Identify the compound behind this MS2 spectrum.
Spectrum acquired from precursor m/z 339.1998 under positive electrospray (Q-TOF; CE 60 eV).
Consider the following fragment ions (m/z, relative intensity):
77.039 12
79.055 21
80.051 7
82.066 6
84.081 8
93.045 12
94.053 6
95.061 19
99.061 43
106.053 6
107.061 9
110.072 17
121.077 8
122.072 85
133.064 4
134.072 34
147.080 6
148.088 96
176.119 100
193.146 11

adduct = [M+H]+
formula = C17H24F2N4O
smiles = Cc1ccc(N2CCCC(NC(=O)C3CCCC(F)(F)C3)C2)nn1
name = 3,3-difluoro-N-[1-(6-methylpyridazin-3-yl)piperidin-3-yl]cyclohexane-1-carboxamide
